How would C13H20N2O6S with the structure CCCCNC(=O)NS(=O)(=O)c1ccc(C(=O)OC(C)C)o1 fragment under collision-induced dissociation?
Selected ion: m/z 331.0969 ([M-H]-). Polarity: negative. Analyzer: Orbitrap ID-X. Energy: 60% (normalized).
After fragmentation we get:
41.9980:86 52.0187:146 63.9619:76 77.9650:999 79.9806:90 125.9954:67 145.9913:90 232.0283:236
